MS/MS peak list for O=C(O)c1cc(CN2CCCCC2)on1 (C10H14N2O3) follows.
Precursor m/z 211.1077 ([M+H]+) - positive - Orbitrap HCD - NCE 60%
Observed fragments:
MZ,intensity,annotation
41.038,38,C3H5+
42.034,53,C2H4N+
44.049,80,C2H6N+
54.034,60,C3H4N+
55.054,214,C4H7+
56.049,89,C3H6N+
69.070,69,C5H9+
70.065,291,C4H8N+
82.028,49,C4H4NO+
84.081,813,C5H10N+
96.081,31,C6H10N+
98.096,999,C6H12N+
